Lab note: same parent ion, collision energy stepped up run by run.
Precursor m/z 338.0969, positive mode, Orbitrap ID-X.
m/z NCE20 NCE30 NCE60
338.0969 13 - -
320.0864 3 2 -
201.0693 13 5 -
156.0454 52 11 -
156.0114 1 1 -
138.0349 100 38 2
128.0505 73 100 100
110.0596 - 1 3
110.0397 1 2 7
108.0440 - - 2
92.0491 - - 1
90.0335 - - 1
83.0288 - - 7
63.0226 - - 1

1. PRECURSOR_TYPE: [M+H]+
2. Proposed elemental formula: C15H16FN3O3S
3. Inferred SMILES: CN(C)S(=O)(=O)c1cccc(NC(=O)Cc2ccc(F)cn2)c1
